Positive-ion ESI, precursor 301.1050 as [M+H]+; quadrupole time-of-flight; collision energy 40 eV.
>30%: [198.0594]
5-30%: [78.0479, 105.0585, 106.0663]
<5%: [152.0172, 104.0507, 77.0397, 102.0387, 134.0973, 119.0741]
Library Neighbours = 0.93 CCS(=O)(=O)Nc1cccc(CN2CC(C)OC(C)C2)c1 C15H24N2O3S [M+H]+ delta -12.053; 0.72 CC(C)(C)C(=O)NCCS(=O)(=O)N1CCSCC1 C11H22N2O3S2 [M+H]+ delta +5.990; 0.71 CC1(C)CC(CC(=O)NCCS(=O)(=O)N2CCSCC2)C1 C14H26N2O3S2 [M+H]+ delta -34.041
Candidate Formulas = C10H21O8P (+1.1 ppm), C12H16F4O4 (-2.5 ppm), C13H20N2O2S2 (+3.7 ppm); 49 CHNOPSFCl formulas within 10 ppm
Formula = C13H20N2O2S2
Smiles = CCS(=O)(=O)Nc1cccc(CN2CCSCC2)c1
